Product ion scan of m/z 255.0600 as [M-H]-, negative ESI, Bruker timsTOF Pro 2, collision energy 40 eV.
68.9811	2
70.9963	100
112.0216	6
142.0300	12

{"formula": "C14H12N2OS", "smiles": "Cc1nc(C)sc1C(=O)Nc1cccc(C#C)c1"}
